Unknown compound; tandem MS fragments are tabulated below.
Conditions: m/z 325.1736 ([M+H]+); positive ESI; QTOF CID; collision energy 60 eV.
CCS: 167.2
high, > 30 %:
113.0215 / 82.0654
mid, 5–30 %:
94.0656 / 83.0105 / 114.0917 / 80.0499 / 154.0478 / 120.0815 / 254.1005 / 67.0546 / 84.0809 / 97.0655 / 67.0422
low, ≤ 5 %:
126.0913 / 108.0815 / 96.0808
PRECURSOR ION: C14H24F3N2O3+
FORMULA: C14H23F3N2O3
SMILES: COC1CC(CN2CCCC2)N(C(=O)COCC(F)(F)F)C1
NAME: 1-[(2S,4S)-4-methoxy-2-[(pyrrolidin-1-yl)methyl]pyrrolidin-1-yl]-2-(2,2,2-trifluoroethoxy)ethan-1-one
